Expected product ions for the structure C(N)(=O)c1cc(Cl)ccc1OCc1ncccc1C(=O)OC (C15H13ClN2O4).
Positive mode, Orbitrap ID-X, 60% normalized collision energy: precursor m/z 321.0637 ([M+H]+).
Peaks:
m/z:65.0383, i:8
m/z:92.0493, i:18, annotation:C6H6N+
m/z:93.0571, i:8, annotation:C6H7N+
m/z:94.0649, i:12, annotation:C6H8N+
m/z:96.0442, i:2, annotation:C5H6NO+
m/z:110.0599, i:36, annotation:C6H8NO+
m/z:120.0443, i:83, annotation:C7H6NO+
m/z:122.0599, i:23, annotation:C7H8NO+
m/z:135.0552, i:2
m/z:150.0549, i:100, annotation:C8H8NO2+
